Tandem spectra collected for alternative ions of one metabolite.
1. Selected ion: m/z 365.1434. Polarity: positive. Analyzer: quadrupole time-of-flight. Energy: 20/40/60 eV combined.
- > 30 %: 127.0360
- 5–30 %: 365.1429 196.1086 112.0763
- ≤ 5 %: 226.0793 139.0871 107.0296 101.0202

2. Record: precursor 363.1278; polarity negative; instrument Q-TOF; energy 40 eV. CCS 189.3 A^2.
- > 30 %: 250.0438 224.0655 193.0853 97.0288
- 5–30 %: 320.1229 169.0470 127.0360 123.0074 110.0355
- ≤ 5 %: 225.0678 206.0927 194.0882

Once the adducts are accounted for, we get 364.1361 from 365.1434 as [M+H]+, 364.1351 from 363.1278 as [M-H]-.
{"formula": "C17H18F2N4O3", "fragments": "from the [M+H]+ precursor, 226.0793 C10H10F2N3O+; 196.1086 C9H14N3O2+; 127.0360 C7H5F2+; 112.0763 C6H10NO+", "smiles": "CCC1(c2nc(CC(=O)NCc3ccc(F)c(F)c3)no2)CCNC1=O"}
